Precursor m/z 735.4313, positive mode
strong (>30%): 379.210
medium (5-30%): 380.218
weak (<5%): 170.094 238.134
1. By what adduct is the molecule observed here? [2M+Na]+
2. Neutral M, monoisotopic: 356.2212
3. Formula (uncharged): C20H28N4O2
4. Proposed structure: CCNC(=O)CCCC(=O)N1CCCC(c2nc3ccc(C)cc3[nH]2)C1
5. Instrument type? Bruker timsTOF Pro 2
6. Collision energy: 20/40/60 eV combined
7. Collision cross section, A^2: 268.9
